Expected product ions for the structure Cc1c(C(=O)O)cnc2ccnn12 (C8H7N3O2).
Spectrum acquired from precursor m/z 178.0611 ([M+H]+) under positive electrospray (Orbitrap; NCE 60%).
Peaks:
86.0032 100
105.0443 71
94.0396 54
78.0335 53
132.0553 35
66.0335 28
